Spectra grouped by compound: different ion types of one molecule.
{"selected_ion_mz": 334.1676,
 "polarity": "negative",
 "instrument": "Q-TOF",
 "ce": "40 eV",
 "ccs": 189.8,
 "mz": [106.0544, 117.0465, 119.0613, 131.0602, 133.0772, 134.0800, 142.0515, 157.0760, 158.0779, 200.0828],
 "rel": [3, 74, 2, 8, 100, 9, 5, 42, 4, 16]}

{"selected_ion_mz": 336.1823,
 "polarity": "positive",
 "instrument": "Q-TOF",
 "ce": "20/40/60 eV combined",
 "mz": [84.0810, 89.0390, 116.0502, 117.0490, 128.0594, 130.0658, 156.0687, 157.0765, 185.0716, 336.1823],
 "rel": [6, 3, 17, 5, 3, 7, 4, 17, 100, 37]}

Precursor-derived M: 335.1749 from 334.1676 as [M-H]-; 335.1750 from 336.1823 as [M+H]+.
Write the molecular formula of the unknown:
C19H21N5O
Fragment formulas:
from the [M+H]+ precursor, 185.0716 C11H9N2O+, 157.0765 C10H9N2+, 130.0658 C9H8N+, 116.0502 C8H6N+, 84.0810 C5H10N+
Translate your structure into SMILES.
Cc1ccnn1-c1ccc(C(=O)N2CCCCC2c2ncc[nH]2)cc1
What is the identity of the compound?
2-(1H-imidazol-2-yl)-1-[4-(5-methyl-1H-pyrazol-1-yl)benzoyl]piperidine
